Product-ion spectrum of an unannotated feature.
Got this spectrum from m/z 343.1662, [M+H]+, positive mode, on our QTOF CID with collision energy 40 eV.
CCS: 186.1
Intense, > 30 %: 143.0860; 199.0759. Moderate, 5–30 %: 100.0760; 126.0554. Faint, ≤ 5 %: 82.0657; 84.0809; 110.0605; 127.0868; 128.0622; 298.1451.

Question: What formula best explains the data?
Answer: C19H22N2O4
Question: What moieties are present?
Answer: amide; alcohol; benzene ring; piperidine; furan
Question: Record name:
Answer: 1-[5-(4-ethylphenyl)furan-2-carbonyl]-3-hydroxypiperidine-3-carboxamide
Question: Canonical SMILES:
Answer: CCc1ccc(-c2ccc(C(=O)N3CCCC(O)(C(N)=O)C3)o2)cc1
